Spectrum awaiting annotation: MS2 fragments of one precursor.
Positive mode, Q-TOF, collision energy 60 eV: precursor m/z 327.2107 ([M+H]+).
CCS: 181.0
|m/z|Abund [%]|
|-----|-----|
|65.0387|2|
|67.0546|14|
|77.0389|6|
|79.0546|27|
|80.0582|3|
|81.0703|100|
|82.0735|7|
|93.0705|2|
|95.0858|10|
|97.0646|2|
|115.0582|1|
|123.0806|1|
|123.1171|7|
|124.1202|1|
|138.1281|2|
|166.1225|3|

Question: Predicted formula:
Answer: C17H30N2O2S
Question: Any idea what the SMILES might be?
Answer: CSC1(CNC(=O)N2C(C)CC3CCCCC32)CCOCC1
